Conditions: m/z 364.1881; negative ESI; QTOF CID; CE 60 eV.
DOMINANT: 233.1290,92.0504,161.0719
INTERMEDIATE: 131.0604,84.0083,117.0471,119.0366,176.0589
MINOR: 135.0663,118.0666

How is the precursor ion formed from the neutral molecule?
[M+HCOO]-
What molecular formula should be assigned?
C17H25N3O3
Tentative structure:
CC(C)NC(=O)Nc1ccc(C(=O)N2CCOCC2(C)C)cc1
